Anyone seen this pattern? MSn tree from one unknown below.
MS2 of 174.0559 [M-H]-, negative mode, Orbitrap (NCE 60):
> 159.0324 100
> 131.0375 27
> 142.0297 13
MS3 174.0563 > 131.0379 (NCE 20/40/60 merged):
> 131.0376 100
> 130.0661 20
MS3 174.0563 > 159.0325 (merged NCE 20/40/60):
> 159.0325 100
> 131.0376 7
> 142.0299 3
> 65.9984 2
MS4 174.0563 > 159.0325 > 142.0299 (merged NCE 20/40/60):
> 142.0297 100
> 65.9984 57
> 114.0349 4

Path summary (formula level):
C10H8NO2- -(C2H3O)-> C8H5NO-
C10H8NO2- -(CH3)-> C9H5NO2- -(HO)-> C9H4NO-
- Write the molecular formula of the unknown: C10H9NO2
- What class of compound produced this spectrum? Isoquinolines and derivatives / Isoquinolones and derivatives
- Can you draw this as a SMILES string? COc1c[nH]c(=O)c2ccccc12
- Name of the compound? 4-methoxy-2h-isoquinolin-1-one
